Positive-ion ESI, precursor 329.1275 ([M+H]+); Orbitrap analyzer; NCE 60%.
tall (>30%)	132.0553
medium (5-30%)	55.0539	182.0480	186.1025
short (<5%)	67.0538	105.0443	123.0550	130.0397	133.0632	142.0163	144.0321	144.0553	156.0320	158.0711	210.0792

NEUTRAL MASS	328.1203
PRECURSOR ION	C16H18ClN6+
FORMULA	C16H17ClN6
RDBE	11
GROUPS	aniline nitrogen; nitrile; pyridine; piperidine; pyrimidine; aryl chloride
SMILES	c1(N2CCC(N(C)c3ncc(Cl)cn3)CC2)ccnc(C#N)c1
NAME	4-{4-[(5-chloropyrimidin-2-yl)(methyl)amino]piperidin-1-yl}pyridine-2-carbonitrile
